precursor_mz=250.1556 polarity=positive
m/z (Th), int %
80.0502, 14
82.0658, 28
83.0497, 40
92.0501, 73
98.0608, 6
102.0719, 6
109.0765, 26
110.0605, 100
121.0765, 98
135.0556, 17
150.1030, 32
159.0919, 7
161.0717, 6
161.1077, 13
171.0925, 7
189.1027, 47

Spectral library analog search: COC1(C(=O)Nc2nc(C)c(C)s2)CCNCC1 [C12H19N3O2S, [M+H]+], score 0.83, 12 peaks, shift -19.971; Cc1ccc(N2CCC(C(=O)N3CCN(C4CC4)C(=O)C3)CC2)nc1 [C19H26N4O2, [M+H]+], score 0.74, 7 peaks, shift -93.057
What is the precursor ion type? [M+H]+
Possible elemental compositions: C10H20FN3O3 (-2.2 ppm), C13H19N3O2 (+2.4 ppm), C11H24NO3P (-4.2 ppm), C8H20ClN7 (+5.8 ppm); 5 CHNOPSFCl formulas within 10 ppm
Molecular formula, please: C13H19N3O2
Translate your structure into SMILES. COCC1(C(=O)Nc2cccc(C)n2)CCNC1
Instrument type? Bruker timsTOF Pro 2
Collision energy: 40 eV
CCS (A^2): 158.4
